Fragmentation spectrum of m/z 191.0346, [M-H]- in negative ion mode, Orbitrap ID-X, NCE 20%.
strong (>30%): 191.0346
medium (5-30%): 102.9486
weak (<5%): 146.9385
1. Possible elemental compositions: C8H10F2OS (-0.9 ppm), C10H8O4 (-2.0 ppm), C5H9ClN4O2 (+2.5 ppm), C5H8F4O3 (+4.8 ppm)
2. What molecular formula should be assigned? C10H8O4
3. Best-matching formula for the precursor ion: C10H7O4-
